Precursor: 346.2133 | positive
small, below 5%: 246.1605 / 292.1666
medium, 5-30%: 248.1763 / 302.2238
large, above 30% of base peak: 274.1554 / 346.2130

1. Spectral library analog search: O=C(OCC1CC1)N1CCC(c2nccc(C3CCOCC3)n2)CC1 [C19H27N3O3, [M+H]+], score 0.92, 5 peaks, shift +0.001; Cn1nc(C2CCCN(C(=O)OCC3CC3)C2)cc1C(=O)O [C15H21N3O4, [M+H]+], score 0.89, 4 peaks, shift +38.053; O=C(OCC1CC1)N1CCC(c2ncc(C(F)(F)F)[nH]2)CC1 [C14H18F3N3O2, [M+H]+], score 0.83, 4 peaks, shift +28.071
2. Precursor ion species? [M+H]+
3. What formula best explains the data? C19H27N3O3
4. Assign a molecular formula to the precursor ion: C19H28N3O3+
5. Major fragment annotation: 302.2238 C18H28N3O+; 292.1666 C15H22N3O3+; 274.1554 C15H20N3O2+; 248.1763 C14H22N3O+
6. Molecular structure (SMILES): O=C(OC1CCC1)N1CCC(c2nccc(C3CCOCC3)n2)CC1
7. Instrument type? Bruker timsTOF Pro 2
8. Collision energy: 20 eV
9. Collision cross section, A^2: 181.7
